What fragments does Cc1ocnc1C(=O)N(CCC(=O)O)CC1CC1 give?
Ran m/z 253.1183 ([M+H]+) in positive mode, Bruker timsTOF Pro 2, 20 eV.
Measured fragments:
mz | rel_int | annotation
----- | ----- | -----
84.0813 | 37 | C5H10N+
110.0241 | 293 | C5H4NO2+
126.0919 | 36 | C7H12NO+
139.0506 | 999 | C6H7N2O2+
181.0612 | 542 | C8H9N2O3+
193.0975 | 38 | C10H13N2O2+
199.0716 | 114 | C8H11N2O4+
253.1185 | 180 | C12H17N2O4+
CCS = 153.6
